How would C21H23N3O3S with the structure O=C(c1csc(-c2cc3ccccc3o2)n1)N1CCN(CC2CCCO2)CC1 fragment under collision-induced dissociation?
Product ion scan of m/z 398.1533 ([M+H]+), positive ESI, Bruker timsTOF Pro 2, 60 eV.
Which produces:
# MZ  norm. int.
156.045  100
228.012  32
227.028  16
200.017  15
149.006  12
143.037  5
271.054  5
199.033  4
CCS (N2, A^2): 203.2
